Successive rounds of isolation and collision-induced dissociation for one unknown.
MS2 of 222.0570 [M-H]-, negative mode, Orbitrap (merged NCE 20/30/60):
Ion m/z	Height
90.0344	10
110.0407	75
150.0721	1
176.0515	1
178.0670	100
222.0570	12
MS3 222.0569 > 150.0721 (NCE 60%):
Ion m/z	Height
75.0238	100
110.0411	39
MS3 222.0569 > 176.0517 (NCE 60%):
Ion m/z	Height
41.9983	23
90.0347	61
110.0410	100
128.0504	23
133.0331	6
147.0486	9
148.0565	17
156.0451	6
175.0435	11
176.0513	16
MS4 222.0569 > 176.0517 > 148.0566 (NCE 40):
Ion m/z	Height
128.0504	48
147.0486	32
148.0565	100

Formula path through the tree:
C11H9FNO3- -(C2O3)-> C9H9FN-
C11H9FNO3- -(CH2O2)-> C10H7FNO- -(CO)-> C9H7FN-
{"formula": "C11H10FNO3", "smiles": "C1CC1(C(=O)O)C(=O)Nc1cccc(F)c1"}
